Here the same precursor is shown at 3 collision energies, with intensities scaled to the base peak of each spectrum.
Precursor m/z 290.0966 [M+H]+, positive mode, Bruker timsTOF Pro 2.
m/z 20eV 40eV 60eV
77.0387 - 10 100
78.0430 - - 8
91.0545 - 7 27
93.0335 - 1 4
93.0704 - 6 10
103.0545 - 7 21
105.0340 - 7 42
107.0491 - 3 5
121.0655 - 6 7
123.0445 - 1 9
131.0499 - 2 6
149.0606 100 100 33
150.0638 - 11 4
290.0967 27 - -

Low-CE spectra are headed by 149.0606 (C9H9O2+); high-CE spectra are headed by 77.0387 (C6H5+).
Formula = C14H15N3O2S
Smiles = c1cc(CNc2nc(C3CC3)ns2)c2c(c1)OCCO2
